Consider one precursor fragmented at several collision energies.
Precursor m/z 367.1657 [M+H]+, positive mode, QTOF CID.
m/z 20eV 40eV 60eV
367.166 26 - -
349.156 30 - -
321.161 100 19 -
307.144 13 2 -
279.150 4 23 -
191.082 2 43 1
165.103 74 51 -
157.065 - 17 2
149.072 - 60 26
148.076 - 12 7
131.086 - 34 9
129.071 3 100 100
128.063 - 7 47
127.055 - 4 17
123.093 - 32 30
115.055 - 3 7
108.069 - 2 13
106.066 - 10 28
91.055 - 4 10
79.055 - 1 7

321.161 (C20H21N2O2+) dominates at low energy and 129.071 (C10H9+) at high energy.
FRAGMENTS	349.156 C21H21N2O3+; 321.161 C20H21N2O2+; 307.144 C19H19N2O2+; 279.150 C18H19N2O+; 191.082 C10H11N2O2+; 165.103 C9H13N2O+; 157.065 C11H9O+; 149.072 C8H9N2O+
FORMULA	C21H22N2O4
SMILES	CC(=O)N(C)c1cccc(NC(=O)CC2(C(=O)O)Cc3ccccc3C2)c1
